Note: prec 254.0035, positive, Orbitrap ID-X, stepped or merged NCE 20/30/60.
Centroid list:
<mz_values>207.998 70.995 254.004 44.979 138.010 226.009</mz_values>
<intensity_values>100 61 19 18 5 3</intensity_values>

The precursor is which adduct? [M+H]+. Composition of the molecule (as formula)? C11H8ClNO2S. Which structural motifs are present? carboxylic acid; benzene ring; thiazole; aryl chloride. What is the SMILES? O=C(O)Cc1csc(-c2cccc(Cl)c2)n1.
